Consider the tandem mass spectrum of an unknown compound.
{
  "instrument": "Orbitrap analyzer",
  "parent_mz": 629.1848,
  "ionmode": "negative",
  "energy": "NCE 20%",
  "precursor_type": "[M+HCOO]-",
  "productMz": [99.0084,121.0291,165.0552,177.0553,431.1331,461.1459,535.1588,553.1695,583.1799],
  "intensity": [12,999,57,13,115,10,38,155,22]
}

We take [M+HCOO]-, so the intact neutral weighs 629.1848 - 44.9982 = 584.1866 Da.
Candidates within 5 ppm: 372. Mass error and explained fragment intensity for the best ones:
C32H34F2O4S2 -0.1 ppm, 98%
C26H28N6O10 -0.2 ppm, 98%
C30H32O12 -4.8 ppm, 99%
Highest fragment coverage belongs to C30H32O12, which deviates by -4.8 ppm and has RDBE 15.
Product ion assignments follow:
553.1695 C29H29O11-, loss of C2H4O3
535.1588 C29H27O10-, loss of C2H6O4
431.1331 C22H23O9-, loss of C9H10O5
165.0552 C9H9O3-, loss of C22H24O11
121.0291 C7H5O2-, loss of C24H28O12
Pathway, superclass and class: Terpenoids > Monoterpenoids > Pinane monoterpenoids
Spectrum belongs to Benzoylpaeoniflorin (C30H32O12); structure given as CC12CC3(O)OC(O1)C1(COC(=O)c4ccccc4)C3CC21OC1OC(COC(=O)c2ccccc2)C(O)C(O)C1O.
